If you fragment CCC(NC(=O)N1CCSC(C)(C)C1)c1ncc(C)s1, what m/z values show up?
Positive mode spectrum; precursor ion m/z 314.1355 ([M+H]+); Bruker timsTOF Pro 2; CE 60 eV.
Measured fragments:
strong (>30%): 73.0110 [C3H5S+] 112.0218 [C5H6NS+] 140.0532 [C7H10NS+]
medium (5-30%): 85.0106 [C4H5S+] 87.0264 [C4H7S+] 100.0218 [C4H6NS+] 142.0489
weak (<5%): 68.0494 [C4H6N+] 70.9952 [C3H3S+] 72.0812 [C4H10N+] 106.0654 [C7H8N+] 114.0172
CCS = 173.8
